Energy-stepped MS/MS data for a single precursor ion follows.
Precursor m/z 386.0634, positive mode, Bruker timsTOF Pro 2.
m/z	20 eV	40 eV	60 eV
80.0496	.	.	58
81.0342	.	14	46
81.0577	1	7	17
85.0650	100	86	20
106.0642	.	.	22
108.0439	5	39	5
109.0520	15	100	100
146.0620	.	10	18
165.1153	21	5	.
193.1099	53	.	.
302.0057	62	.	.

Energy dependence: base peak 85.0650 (C5H9O+) at low CE -> 109.0520 (C6H7NO+) at high CE.
Identify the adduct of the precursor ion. [M+H]+
Which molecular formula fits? C17H17ClFNO4S
Translate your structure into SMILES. O=S(=O)(Nc1cccc(OCC2CCCO2)c1)c1ccc(Cl)cc1F
